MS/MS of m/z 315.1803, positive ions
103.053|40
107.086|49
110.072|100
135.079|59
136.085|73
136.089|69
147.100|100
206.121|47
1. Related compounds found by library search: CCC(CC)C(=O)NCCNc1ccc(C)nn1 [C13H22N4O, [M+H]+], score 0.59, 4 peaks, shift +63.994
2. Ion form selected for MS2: [M+Na]+
3. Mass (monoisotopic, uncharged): 292.1899
4. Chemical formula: C15H24N4O2
5. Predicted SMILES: CCC(=O)Nc1cnn(CC2CCCCN2C(=O)CC)c1
6. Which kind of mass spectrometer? Bruker timsTOF Pro 2
7. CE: 40 eV
8. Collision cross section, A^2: 177.9
